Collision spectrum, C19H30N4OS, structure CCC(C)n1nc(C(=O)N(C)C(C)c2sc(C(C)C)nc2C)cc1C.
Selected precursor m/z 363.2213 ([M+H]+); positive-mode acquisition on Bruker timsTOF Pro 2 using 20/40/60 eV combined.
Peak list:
109.040|65 "C5H5N2O+"
126.038|10 "C6H8NS+"
127.046|20 "C6H9NS+"
142.069|40 "C7H12NS+"
165.103|43 "C9H13N2O+"
168.084|39 "C9H14NS+"
196.145|7 "C10H18N3O+"
363.223|100 "C19H31N4OS+"
CCS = 197.4
